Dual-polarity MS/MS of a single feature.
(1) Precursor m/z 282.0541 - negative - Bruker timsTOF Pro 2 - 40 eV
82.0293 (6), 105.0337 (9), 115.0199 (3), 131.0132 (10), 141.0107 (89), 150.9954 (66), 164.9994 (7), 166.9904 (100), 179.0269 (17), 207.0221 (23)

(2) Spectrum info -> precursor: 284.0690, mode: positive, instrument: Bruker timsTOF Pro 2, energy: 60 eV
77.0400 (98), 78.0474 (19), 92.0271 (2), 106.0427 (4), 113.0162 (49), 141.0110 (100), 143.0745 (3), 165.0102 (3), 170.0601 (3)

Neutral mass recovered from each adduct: 283.0614 from 282.0541 as [M-H]-; 283.0617 from 284.0690 as [M+H]+.
formula	C13H14ClNO4
fragments	from the [M+H]+ precursor, 141.0110 C7H6ClO+; 113.0162 C6H6Cl+; 78.0474 C6H6+; 77.0400 C6H5+
smiles	COC(=O)C1(NC(=O)Cc2cc(Cl)ccc2O)CC1
